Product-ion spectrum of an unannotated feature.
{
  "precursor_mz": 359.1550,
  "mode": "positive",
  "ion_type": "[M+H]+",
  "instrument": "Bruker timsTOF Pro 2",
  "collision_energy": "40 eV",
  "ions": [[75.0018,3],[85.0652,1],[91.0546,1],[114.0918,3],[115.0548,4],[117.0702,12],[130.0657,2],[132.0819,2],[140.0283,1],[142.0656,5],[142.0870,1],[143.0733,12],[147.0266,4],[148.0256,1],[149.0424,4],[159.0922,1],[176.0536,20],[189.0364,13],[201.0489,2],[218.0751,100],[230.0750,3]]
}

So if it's [M+H]+, the molecule itself is 359.1550 - 1.0073 = 358.1477 Da.
My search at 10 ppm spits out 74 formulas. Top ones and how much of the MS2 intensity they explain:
C15H23FN4O3S +0.7 ppm, 96%
C11H22N10S2 +1.9 ppm, 94%
C9H24FN8O2PS +3.5 ppm, 89%
C18H22N4O2S +3.8 ppm, 98%
Since C18H22N4O2S explains more fragment intensity than any rival, it was chosen (+3.8 ppm, RDBE 10).
Taking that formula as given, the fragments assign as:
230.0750 C12H12N3S+, loss of C6H11NO2
218.0751 C11H12N3S+, loss of C7H11NO2
117.0702 C9H9+, loss of C9H14N4O2S
115.0548 C9H7+, loss of C9H16N4O2S
Fragment-to-structure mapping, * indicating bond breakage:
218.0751 *Nc1nnc(C2(c3ccccc3)CC2)s1
117.0702 *C1(c2ccccc2)CC1
115.0548 *C1(c2ccccc2)CC1
Structure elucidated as CC(C)(C)C(=O)NCC(=O)Nc1nnc(C2(c3ccccc3)CC2)s1; its formula is C18H22N4O2S.
